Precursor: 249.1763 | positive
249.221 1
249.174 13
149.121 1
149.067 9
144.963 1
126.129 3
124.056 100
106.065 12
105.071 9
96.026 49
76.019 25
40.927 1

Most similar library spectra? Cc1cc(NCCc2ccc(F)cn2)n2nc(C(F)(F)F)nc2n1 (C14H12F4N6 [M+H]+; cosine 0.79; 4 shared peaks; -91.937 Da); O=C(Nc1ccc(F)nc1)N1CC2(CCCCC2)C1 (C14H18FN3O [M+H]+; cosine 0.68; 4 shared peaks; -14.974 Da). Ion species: [M+H-H2O]+. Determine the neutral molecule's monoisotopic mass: 266.1794. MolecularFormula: C15H23FN2O. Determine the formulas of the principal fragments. 124.056 C7H7FN+; 106.065 C7H8N+; 105.071 C8H9+; 96.026 C5H3FN+; 76.019 C5H2N+. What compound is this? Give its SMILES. n1cc(F)cc(C(C)NCC2(C(O)C(C)C)CC2)c1. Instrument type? Bruker timsTOF Pro 2. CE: 20/40/60 eV combined. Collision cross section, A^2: 156.4.
